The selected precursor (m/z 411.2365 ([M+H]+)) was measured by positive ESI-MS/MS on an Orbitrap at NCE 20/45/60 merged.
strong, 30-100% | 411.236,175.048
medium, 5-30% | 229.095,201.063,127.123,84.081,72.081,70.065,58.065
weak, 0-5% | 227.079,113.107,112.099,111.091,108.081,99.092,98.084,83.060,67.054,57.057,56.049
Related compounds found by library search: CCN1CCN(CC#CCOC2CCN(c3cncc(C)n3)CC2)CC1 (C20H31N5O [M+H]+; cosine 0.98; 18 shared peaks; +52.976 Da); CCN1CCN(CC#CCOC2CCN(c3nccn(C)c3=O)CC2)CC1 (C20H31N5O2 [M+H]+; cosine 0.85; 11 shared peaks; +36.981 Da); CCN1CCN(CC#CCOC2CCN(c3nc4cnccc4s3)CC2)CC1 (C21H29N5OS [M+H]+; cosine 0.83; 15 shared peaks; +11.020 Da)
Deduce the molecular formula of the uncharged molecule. C21H29F3N4O
Hallmark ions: 84.081 = tetrahydropyridinium (piperidine type)
Proposed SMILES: C1CC(OCC#CCN2CCN(CC)CC2)CCN1c1cc(C(F)(F)F)ccn1
